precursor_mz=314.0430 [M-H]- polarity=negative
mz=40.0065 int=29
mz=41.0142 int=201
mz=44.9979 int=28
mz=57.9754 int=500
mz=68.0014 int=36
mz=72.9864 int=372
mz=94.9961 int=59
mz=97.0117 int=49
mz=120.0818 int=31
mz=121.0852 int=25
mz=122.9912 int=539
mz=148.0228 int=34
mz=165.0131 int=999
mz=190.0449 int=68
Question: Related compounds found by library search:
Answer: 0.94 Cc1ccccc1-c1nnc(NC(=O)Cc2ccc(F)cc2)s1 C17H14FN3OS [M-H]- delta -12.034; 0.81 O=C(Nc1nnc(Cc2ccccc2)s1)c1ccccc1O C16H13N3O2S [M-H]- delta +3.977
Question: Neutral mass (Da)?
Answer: 315.0500
Question: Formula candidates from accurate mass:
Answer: C9H12F3N3O4S (+0.7 ppm), C15H13N3OS2 (+0.9 ppm), C17H8F3NO2 (-1.4 ppm), C12H14FN3O2S2 (-2.8 ppm), C10H5F4N7O (+3.5 ppm); 37 CHNOPSFCl formulas within 5 ppm
Question: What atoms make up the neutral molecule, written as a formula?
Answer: C15H13N3OS2
Question: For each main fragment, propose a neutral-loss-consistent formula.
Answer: 190.0449 C9H8N3S-; 122.9912 C6H3OS-; 97.0117 C5H5S-; 94.9961 C5H3S-
Question: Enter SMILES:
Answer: O=C(Cc1cccs1)Nc1nnc(Cc2ccccc2)s1
Question: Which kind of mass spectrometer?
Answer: Orbitrap ID-X
Question: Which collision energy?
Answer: NCE 60%
